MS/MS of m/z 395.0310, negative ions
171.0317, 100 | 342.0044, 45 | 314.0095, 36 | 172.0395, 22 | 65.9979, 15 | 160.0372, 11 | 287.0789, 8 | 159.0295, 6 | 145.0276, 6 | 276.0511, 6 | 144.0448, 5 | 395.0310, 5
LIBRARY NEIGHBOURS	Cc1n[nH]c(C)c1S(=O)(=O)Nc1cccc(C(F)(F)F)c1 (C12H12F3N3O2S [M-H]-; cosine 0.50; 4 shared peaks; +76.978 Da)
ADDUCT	[M-H]-
NEUTRAL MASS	396.0392
CANDIDATE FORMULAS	C17H11F3N2O4S (-2.2 ppm), C15H17Cl2F2N2O2P (+2.5 ppm), C11H17Cl2F3N4O2S (-4.7 ppm); 121 CHNOPSFCl formulas within 5 ppm
FORMULA	C17H11F3N2O4S
FRAGMENTS	342.0044 C17H6F2NO3S-; 172.0395 C10H6NO2-; 171.0317 C10H5NO2-
GROUPS	aniline nitrogen, sulfonamide, benzene ring, trifluoromethyl
NAME	N-[3-(trifluoromethyl)phenyl]-4H-chromeno[3,4-d][1,2]oxazole-8-sulfonamide
SMILES	O=S(=O)(Nc1cccc(C(F)(F)F)c1)c1ccc2c(c1)-c1oncc1CO2
INSTRUMENT	Orbitrap ID-X
COLLISION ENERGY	45% (normalized)
